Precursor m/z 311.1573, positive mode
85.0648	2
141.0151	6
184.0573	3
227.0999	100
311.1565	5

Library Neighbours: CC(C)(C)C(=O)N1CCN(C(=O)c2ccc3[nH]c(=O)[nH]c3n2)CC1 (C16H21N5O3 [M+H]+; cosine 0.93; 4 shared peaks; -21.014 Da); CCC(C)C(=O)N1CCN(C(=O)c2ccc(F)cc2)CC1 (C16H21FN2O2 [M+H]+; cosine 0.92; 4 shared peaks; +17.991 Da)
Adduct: [M+H]+
Formula: C16H20F2N2O2
Smiles: CCC(C)C(=O)N1CCN(C(=O)c2ccc(F)cc2F)CC1
Instrument: Bruker timsTOF Pro 2
Collision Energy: 20 eV
Ccs: 173.3
